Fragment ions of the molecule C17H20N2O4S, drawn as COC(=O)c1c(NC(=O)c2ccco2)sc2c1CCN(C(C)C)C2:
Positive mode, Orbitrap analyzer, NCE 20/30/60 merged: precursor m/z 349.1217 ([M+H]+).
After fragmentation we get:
#1 peak 72.080 / 100 "C4H10N+"
#2 peak 95.012 / 25 "C5H3O2+"
#3 peak 246.022 / 5 "C12H8NO3S+"
#4 peak 260.038 / 3 "C13H10NO3S+"
#5 peak 278.048 / 56 "C13H12NO4S+"
#6 peak 292.064 / 2 "C14H14NO4S+"
#7 peak 317.096 / 2 "C16H17N2O3S+"
#8 peak 349.121 / 11 "C17H21N2O4S+"
